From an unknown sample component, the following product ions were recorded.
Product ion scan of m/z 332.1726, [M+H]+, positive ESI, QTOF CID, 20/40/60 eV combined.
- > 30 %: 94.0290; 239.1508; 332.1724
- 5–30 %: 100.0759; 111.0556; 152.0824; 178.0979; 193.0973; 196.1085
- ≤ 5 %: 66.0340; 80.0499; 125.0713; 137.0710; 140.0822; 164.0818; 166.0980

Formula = C16H21N5O3
Groups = amide, morpholine
Smiles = CN(CC1CN(C(=O)c2cc[nH]c2)CCO1)c1nccn(C)c1=O
